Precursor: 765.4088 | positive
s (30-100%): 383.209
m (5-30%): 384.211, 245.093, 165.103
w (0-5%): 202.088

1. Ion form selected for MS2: [2M+H]+
2. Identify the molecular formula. C21H26N4O3
3. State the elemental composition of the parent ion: C42H53N8O6+
4. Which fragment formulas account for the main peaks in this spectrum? 383.209 C21H27N4O3+, 245.093 C13H13N2O3+, 165.103 C9H13N2O+
5. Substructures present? amide, carbamate, benzene ring, pyrazole
6. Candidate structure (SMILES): Cc1c(C(=O)N2CCc3c(cccc3N3CCOC3=O)C2)cnn1CC(C)C
7. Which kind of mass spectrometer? Bruker timsTOF Pro 2
8. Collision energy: 40 eV
9. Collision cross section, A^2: 273.1
